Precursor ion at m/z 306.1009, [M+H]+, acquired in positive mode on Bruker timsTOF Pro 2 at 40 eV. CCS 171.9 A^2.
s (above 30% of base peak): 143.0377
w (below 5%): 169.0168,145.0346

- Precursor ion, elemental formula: C15H17ClN3O2+
- Annotated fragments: 169.0168 C7H6ClN2O+; 143.0377 C6H8ClN2+
- Peak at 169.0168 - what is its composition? C7H6ClN2O+
- Determine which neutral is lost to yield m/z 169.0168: C8H11NO
- What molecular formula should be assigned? C15H16ClN3O2
- Annotation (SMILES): Cc1nccc(NC(=O)NC(CO)c2ccccc2)c1Cl
